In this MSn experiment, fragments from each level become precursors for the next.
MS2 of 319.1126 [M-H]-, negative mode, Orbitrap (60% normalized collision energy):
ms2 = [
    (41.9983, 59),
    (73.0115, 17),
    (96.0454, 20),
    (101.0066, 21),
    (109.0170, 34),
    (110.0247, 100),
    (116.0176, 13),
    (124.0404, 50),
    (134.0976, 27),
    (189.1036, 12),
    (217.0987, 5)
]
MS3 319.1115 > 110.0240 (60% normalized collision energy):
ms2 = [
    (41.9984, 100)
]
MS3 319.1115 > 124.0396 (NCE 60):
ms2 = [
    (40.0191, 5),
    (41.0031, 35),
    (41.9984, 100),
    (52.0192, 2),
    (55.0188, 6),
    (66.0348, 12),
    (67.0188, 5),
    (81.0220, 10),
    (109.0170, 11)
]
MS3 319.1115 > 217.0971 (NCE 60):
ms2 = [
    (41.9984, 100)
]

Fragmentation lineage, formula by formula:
C16H19N2O3S- -(C11H15NOS)-> C5H4NO2-
C16H19N2O3S- -(C10H13NOS)-> C6H6NO2-
C16H19N2O3S- -(C4H6OS)-> C12H13N2O2-
Composition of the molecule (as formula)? C16H20N2O3S. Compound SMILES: c1(C)cc(C)c(NC(=O)CN2C(=O)CSC(C)C2=O)c(C)c1.
